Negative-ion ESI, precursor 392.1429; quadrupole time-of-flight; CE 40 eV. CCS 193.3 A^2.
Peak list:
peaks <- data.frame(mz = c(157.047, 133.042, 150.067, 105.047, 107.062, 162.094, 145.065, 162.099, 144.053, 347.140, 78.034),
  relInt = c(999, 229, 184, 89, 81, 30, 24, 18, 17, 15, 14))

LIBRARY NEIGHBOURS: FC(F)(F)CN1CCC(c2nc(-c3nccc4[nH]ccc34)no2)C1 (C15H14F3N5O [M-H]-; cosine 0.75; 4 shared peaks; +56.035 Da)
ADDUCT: [M+HCOO]-
FORMULA: C18H19F2N3O2
PRECURSOR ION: C19H20F2N3O4-
FRAGMENTS: 157.047 C8H7F2O-, 150.067 C7H8N3O-
SMILES: O=C(NCc1cccnc1)NC1CCCc2cc(OC(F)F)ccc21
